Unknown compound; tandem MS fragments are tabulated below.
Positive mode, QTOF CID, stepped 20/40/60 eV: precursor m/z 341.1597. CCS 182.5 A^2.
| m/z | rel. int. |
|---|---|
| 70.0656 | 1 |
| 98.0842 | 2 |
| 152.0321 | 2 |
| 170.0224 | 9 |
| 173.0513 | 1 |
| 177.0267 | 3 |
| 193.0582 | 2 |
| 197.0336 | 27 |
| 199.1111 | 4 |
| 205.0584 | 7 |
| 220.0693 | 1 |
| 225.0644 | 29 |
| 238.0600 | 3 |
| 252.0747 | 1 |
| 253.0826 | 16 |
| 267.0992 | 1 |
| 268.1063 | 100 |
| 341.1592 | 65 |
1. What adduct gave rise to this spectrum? [M+H]+
2. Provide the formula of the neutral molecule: C16H19F3N4O
3. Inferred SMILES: CCNC(=O)CN1CCN(c2ccc(C#N)cc2C(F)(F)F)CC1
4. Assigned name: 2-{4-[4-cyano-2-(trifluoromethyl)phenyl]piperazin-1-yl}-N-ethylacetamide
